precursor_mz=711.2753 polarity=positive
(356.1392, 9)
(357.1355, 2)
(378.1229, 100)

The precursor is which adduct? [2M+H]+
Determine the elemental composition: C19H18FN3O3
MS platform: Bruker timsTOF Pro 2
Energy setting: 20 eV
Collision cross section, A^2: 261.8
